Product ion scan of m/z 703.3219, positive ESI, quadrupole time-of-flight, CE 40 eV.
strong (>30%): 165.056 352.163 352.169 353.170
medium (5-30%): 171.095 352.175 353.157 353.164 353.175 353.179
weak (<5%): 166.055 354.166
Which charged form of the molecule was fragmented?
[2M+H]+
Neutral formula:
C20H21N3O3
Molecular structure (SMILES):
COc1ccc(OC)c(C(=O)N2CCCC2c2nc3ccccc3[nH]2)c1
